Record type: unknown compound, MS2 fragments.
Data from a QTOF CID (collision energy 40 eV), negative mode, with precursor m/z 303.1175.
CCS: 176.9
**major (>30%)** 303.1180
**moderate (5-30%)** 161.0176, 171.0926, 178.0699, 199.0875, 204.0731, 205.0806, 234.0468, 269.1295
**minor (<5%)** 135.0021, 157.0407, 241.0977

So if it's [M-H]-, the molecule itself is 303.1175 + 1.0073 = 304.1248 Da.
Even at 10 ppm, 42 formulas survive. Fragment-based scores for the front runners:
C7H22FN6O2PS +0.4 ppm, 82%
C16H20N2O2S +0.7 ppm, 100%
C11H21ClN6S +3.6 ppm, 88%
The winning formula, C16H20N2O2S, shows a +0.7 ppm deviation and RDBE 8.
Fragments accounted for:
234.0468 C11H10N2O2S-, loss of C5H9
205.0806 C11H13N2S-, loss of C5H6O2
204.0731 C11H12N2S-, loss of C5H7O2
178.0699 C10H12NS-, loss of C6H7NO2
161.0176 C8H5N2S-, loss of C8H14O2
Fragmentation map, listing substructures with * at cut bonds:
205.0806 *Nc1sc2c(c1C#N)CCCCCC2
204.0731 *Nc1sc2c(c1C#N)CCCCCC2
178.0699 *Nc1sc2c(c1*)CCCCCC2
Pretty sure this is N#Cc1c(NC(=O)C2CCOC2)sc2c1CCCCCC2 - formula checks out as C16H20N2O2S.
